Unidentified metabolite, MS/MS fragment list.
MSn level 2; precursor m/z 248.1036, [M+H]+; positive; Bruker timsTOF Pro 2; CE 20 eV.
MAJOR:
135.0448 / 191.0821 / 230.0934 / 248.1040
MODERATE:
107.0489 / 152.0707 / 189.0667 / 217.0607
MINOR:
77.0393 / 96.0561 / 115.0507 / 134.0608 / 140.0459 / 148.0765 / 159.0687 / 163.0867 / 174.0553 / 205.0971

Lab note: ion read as [M+H]+, so M = 248.1036 - 1.0073 = 247.0963 Da.
Only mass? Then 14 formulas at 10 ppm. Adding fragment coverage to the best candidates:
C12H13N3O3 +2.6 ppm, 100%
C7H14ClN7O +6.0 ppm, 99%
C7H13F4N3O2 +7.8 ppm, 84%
Tied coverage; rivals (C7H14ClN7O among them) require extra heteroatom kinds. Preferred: C12H13N3O3, +2.6 ppm, RDBE 8.
Product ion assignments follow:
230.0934 C12H12N3O2+, loss of water (H2O)
217.0607 C11H9N2O3+, loss of methylamine (CH5N)
191.0821 C10H11N2O2+, loss of C2H3NO
189.0667 C10H9N2O2+, loss of C2H5NO
107.0489 C7H7O+, loss of C5H7N3O2
Bond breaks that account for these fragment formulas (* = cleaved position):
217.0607 *C(=O)Cc1noc(-c2cccc(OC)c2)n1
191.0821 *Cc1noc(-c2cccc(OC)c2)n1
189.0667 *Cc1noc(-c2cccc(OC)c2)n1
107.0489 *c1cccc(OC)c1
In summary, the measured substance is CNC(=O)Cc1noc(-c2cccc(OC)c2)n1, of composition C12H13N3O3.
